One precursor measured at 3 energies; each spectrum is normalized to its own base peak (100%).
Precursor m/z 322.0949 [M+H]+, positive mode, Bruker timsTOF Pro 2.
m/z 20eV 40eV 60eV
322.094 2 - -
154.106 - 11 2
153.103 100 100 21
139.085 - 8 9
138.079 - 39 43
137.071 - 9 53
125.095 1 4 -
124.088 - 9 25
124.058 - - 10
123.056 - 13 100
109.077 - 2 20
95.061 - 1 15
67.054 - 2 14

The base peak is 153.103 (C8H13N2O+) when the collision energy is low and 123.056 (C6H7N2O+) when it is high.
- Major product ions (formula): 153.103 C8H13N2O+, 137.071 C7H9N2O+, 123.056 C6H7N2O+, 109.077 C6H9N2+, 95.061 C5H7N2+
- Which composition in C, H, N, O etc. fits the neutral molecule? C11H14F3N5OS
- What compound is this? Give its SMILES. CCc1nn(C)c(OC)c1CNc1nnc(C(F)(F)F)s1
- So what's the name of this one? N-[(3-ethyl-5-methoxy-1-methyl-1H-pyrazol-4-yl)methyl]-5-(trifluoromethyl)-1,3,4-thiadiazol-2-amine
